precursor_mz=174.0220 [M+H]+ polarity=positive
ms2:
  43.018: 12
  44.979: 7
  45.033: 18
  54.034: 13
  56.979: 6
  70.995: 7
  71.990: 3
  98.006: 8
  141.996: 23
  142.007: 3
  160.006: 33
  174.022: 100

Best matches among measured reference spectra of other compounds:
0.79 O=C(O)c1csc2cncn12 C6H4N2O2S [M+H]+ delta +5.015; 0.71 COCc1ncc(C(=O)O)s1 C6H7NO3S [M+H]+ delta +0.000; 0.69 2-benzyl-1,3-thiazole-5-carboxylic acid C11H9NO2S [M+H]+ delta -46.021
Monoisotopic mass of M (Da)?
173.0147
Formula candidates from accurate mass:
C6H7NO3S (+0.3 ppm), C4HF2N5O (-1.1 ppm), C4H9F2NS2 (+1.6 ppm)
From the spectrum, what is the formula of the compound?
C6H7NO3S
Write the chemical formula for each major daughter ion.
160.006 C5H6NO3S+; 141.996 C5H4NO2S+; 98.006 C4H4NS+; 45.033 C2H5O+; 43.018 C2H3O+
Structural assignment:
COCc1nc(C(=O)O)cs1
MS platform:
Orbitrap ID-X, MSn scans merged into one pseudo-MS2
Which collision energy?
merged NCE 20/40/45/60
